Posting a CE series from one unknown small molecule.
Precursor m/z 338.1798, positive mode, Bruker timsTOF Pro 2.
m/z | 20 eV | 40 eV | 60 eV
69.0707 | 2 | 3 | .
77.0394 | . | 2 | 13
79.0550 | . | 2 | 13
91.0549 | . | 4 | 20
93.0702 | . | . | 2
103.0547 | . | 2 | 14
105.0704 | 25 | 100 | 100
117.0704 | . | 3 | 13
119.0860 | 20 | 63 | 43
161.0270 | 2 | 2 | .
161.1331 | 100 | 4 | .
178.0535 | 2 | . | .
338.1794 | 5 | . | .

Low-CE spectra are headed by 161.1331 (C12H17+); high-CE spectra are headed by 105.0704 (C8H9+).
adduct: [M+H]+
formula: C18H27NO3S
smiles: Cc1cccc(C(NC(=O)C2CCS(=O)(=O)CC2)C(C)(C)C)c1
